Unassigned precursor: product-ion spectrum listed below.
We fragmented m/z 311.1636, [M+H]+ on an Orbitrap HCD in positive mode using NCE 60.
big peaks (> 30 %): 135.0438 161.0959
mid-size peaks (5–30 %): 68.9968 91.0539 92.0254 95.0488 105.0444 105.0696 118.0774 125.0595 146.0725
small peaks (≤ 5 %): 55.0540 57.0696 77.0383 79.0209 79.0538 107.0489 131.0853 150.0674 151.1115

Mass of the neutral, [M+H]+ basis: 311.1636 - 1.0073 = 310.1563 Da
Considering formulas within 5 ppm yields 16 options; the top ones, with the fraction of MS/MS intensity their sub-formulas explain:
C14H23N4O2P +1.5 ppm, 99%
C20H22O3 -1.8 ppm, 98%
C13H19FN6O2 +3.1 ppm, 99%
Parsimony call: C20H22O3 (-1.8 ppm, RDBE 10) beats C14H23N4O2P, which covers the fragments equally but needs more heteroatom kinds.
Key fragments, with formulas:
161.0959 C11H13O+, loss of C9H10O2
146.0725 C10H10O+, loss of C10H13O2
135.0438 C8H7O2+, loss of C12H16O; methylenedioxybenzyl or methoxybenzoyl
118.0774 C9H10+, loss of C11H13O3
105.0696 C8H9+, loss of C12H14O3
95.0488 C6H7O+, loss of C14H16O2
92.0254 C6H4O+, loss of C14H19O2
91.0539 C7H7+, loss of C13H16O3
68.9968 C3HO2+, loss of C17H22O
Annotated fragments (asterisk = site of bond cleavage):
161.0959 *C(=O)c1ccc(C(C)(C)C)cc1
135.0438 *C(=O)c1ccc(OC)cc1
95.0488 *Oc1ccc(*)cc1
92.0254 *Oc1ccc(*)cc1
The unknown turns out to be Avobenzone; its formula is C20H22O3 and its SMILES is COc1ccc(C(=O)CC(=O)c2ccc(C(C)(C)C)cc2)cc1.
